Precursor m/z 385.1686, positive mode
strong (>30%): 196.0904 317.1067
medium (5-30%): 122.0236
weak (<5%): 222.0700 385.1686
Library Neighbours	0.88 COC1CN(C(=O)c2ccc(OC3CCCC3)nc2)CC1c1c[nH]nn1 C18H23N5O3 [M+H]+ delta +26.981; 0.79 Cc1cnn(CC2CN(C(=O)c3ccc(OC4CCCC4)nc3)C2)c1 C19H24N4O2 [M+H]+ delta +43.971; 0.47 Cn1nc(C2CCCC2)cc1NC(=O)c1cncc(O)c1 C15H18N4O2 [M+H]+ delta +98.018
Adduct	[M+H]+
Formula	C20H24N4O2S
Precursor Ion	C20H25N4O2S+
Smiles	O=C(c1ccc(OC2CCCC2)nc1)N1CC2CN(c3nccs3)CC2C1
Instrument	Orbitrap ID-X
Collision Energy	NCE 30%
